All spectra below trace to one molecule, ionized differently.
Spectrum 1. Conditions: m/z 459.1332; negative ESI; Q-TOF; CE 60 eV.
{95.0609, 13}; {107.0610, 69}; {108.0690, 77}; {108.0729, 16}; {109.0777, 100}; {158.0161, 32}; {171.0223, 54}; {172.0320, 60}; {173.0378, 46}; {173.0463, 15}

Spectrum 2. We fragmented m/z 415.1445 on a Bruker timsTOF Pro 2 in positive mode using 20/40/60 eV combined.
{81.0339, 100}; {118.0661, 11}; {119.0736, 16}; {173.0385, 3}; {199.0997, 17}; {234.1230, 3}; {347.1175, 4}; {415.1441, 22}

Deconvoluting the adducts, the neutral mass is 414.1350 from 459.1332 as [M+HCOO]-; 414.1372 from 415.1445 as [M+H]+.
Question: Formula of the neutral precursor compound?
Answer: C20H22N4O4S
Question: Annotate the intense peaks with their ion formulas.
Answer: from the [M+H]+ precursor, 347.1175 C16H19N4O3S+, 119.0736 C8H9N+, 118.0661 C8H8N+, 81.0339 C5H5O+
Question: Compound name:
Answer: 2-[4-(2,3-dihydro-1H-indole-1-sulfonyl)-3,5-dimethyl-1H-pyrazol-1-yl]-N-[(furan-2-yl)methyl]acetamide
Question: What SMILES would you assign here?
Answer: C(C(=O)NCc1ccco1)n1nc(C)c(S(=O)(=O)N2CCc3ccccc32)c1C
